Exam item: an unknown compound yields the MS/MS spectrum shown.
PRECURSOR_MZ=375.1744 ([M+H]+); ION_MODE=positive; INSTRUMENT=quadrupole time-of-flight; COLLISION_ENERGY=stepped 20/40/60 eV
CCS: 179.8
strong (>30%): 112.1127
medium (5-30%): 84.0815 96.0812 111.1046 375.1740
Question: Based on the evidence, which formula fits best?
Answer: C20H26N2O3S
Question: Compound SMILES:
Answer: CCN1CCC(N(c2ccccc2)S(=O)(=O)c2ccccc2OC)CC1
